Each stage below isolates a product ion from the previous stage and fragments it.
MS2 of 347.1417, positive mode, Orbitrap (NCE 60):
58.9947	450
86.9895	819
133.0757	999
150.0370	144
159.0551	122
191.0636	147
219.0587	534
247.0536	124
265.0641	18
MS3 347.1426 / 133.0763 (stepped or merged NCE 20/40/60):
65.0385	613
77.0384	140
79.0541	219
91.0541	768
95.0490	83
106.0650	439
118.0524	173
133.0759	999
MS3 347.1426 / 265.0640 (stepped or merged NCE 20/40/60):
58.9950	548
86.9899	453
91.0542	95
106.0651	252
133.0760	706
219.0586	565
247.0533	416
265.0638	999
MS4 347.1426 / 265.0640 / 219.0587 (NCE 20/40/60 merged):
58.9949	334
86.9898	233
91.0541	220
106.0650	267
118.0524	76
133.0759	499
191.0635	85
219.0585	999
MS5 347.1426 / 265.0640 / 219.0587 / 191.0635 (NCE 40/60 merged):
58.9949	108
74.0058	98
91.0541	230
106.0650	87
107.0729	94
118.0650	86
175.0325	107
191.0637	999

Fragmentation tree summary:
C18H23N2O3S+, minus C10H14O3S gives C8H9N2+
C18H23N2O3S+, minus C6H10 gives C12H13N2O3S+, minus CH2O2 gives C11H11N2OS+, minus CO gives C10H11N2S+
adduct: [M+H]+
formula: C18H22N2O3S
smiles: Cc1ccc(N=C2SC(CC(=O)O)C(=O)N2C2CCCCC2)cc1
name: 2-[3-cyclohexyl-2-(4-methylphenyl)imino-4-oxo-1,3-thiazolidin-5-yl]acetic acid
